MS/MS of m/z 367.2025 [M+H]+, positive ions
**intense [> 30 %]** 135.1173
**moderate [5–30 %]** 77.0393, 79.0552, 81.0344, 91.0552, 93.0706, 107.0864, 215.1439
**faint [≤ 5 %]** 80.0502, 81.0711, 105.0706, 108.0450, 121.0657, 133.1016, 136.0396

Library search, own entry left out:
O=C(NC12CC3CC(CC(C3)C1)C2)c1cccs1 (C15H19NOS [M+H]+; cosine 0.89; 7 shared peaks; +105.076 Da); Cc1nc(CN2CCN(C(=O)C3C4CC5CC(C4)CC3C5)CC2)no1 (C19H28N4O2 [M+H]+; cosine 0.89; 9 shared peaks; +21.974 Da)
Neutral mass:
366.1943
Empirical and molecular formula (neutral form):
C22H26N2O3
Interpreted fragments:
215.1439 C15H19O+, 135.1173 C10H15+, 108.0450 C6H6NO+, 107.0864 C8H11+, 93.0706 C7H9+, 81.0711 C6H9+, 81.0344 C5H5O+, 79.0552 C6H7+
What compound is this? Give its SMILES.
O=C(Cn1ccccc1=O)N(Cc1ccco1)C12CC3CC(CC(C3)C1)C2
MS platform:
Bruker timsTOF Pro 2
CE:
60 eV
CCS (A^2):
185.5
